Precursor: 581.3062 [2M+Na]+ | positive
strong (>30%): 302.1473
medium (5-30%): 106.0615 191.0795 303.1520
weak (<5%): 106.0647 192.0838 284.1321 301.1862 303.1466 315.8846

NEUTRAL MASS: 279.1583
FORMULA: C14H21N3O3
RDBE: 6
SMILES: CC(C)(C)n1cc(C(=O)N2CCCCC2C(=O)O)cn1
INSTRUMENT: Bruker timsTOF Pro 2
COLLISION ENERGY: 40 eV
CCS: 293.6
